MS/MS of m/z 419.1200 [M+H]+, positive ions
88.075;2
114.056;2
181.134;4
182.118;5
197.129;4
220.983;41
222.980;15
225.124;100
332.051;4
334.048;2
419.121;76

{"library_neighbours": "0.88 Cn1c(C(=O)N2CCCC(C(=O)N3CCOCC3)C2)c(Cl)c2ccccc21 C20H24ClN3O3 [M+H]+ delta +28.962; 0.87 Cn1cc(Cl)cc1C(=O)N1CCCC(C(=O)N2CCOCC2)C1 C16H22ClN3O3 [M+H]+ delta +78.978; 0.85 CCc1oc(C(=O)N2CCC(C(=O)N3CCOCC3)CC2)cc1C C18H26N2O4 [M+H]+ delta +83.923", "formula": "C21H23ClN2O3S", "fragments": "225.124 C11H17N2O3+, 220.983 C11H6ClOS+, 182.118 C10H16NO2+", "smiles": "C(=O)(C1CCCN(C(=O)c2ccc(-c3ccc(Cl)cc3)s2)C1)N1CCOCC1", "instrument": "Bruker timsTOF Pro 2", "collision_energy": "20 eV", "ccs": "204.7"}
